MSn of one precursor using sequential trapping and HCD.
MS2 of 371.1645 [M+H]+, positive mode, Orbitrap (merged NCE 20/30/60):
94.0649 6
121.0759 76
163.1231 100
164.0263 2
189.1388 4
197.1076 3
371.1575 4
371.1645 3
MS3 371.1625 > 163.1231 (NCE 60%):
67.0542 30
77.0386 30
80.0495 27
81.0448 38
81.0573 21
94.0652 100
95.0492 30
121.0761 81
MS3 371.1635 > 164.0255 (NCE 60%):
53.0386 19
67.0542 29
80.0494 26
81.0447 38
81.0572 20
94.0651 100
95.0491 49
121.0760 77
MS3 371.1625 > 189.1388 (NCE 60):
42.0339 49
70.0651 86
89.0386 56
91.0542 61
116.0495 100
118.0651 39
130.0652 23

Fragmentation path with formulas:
C20H24ClN4O+ -(C10H9ClN2O)-> C10H15N2+
C20H24ClN4O+ -(C11H17N3O)-> C9H7ClN+
{"formula": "C20H23ClN4O", "smiles": "c1c2c(nn1C(C)C)C(NC(=O)Cc1c[nH]c3cccc(Cl)c13)CCC2"}
